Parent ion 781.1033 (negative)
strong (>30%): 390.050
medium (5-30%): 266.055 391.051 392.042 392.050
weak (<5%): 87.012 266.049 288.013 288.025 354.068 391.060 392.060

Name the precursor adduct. [2M-H]-. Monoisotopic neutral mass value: 391.0547. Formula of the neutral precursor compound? C15H13ClF3N3O4. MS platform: Bruker timsTOF Pro 2. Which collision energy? 40 eV. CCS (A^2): 251.5.
